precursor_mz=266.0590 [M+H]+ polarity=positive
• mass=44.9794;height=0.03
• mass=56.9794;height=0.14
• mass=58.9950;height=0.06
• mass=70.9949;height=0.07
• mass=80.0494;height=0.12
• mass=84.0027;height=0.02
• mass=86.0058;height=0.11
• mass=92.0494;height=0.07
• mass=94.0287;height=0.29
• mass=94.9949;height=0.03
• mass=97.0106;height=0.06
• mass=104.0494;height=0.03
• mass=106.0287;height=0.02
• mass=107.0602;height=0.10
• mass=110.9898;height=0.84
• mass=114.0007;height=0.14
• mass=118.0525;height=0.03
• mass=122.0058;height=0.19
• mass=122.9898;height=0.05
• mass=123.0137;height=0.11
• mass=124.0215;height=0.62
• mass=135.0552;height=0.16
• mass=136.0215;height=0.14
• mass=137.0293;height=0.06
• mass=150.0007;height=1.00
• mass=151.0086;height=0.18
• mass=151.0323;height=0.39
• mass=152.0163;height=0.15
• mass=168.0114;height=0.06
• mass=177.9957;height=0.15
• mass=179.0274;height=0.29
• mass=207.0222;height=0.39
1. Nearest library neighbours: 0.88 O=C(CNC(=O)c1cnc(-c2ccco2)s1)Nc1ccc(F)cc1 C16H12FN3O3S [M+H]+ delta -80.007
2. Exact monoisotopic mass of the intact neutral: 265.0521
3. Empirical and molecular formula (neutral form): C11H11N3O3S
4. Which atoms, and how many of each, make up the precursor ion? C11H12N3O3S+
5. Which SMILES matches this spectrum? CNC(=O)CNC(=O)c1cnc(-c2ccco2)s1
6. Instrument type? Orbitrap ID-X
7. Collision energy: NCE 60
